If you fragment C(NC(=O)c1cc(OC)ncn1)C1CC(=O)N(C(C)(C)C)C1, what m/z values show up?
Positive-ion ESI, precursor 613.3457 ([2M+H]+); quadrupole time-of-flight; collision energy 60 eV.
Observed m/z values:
faint (≤ 5 %): [98.0610 109.0403 138.0677 206.0959]
moderate (5–30 %): [234.0884]
intense (> 30 %): [233.1039 251.1149]
CCS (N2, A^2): 241.0
